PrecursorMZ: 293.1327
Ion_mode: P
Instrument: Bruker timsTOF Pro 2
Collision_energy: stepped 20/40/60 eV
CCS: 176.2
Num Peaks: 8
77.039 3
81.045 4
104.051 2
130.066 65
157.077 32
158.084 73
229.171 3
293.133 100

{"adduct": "[M+H]+", "formula": "C15H20N2O2S", "rdbe": "7", "name": "4-[(3-methylbutanesulfonyl)methyl]-1-phenyl-1H-pyrazole", "smiles": "CC(C)CCS(=O)(=O)Cc1cnn(-c2ccccc2)c1"}
